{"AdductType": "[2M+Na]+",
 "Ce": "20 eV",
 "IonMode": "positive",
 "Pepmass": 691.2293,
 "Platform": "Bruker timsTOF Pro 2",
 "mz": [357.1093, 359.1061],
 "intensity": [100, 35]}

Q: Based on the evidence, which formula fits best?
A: C16H19ClN4O2
